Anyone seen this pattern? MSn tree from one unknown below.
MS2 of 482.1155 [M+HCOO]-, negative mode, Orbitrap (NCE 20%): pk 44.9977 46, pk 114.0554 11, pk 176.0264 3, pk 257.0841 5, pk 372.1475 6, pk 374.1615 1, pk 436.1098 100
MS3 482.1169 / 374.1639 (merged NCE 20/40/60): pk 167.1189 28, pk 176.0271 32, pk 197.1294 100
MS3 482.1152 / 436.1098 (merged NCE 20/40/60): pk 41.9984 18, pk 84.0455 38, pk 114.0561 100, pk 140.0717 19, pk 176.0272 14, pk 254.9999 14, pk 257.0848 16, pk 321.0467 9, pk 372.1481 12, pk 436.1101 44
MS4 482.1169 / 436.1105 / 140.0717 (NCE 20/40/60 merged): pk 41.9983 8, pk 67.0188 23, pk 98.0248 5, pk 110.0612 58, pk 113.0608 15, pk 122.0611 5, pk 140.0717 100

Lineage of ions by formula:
C21H25ClN3O6S-, minus CO4S gives C20H25ClN3O2-
C21H25ClN3O6S-, minus CH2O2 gives C20H23ClN3O4S-, minus C13H13ClN2O2S gives C7H10NO2-
Predicted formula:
C20H24ClN3O4S
Annotated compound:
N-{1-[5-(3-CHLOROPHENYL)-4-METHYL-1,1-DIOXIDO-3-ISOTHIAZOLYL]-4-PIPERIDINYL}TETRAHYDRO-2-FURANCARBOXAMIDE
Give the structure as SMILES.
N1(C2=NS(=O)(=O)C(c3cccc(Cl)c3)=C2C)CCC(NC(=O)C2CCCO2)CC1
